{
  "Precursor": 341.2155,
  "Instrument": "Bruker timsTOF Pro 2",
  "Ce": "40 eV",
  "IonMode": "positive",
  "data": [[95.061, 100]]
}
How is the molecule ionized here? [M+H]+. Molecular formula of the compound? C17H26F2N4O. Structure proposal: C1CCN(Cc2cnn(C)c2)CCN1C(=O)C1CCCC(F)(F)C1.
